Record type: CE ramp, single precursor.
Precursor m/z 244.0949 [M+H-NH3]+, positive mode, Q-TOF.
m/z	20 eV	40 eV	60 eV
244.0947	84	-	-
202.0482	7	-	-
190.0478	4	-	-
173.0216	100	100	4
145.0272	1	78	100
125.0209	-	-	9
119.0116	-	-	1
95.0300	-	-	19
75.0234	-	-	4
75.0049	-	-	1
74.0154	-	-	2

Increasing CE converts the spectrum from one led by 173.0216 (C8H4F3O+) to one led by 145.0272 (C7H4F3+).
Formula: C12H15F3N2O
Smiles: CC(CN)CNC(=O)c1ccc(C(F)(F)F)cc1
Name: N-(3-amino-2-methylpropyl)-4-(trifluoromethyl)benzamide
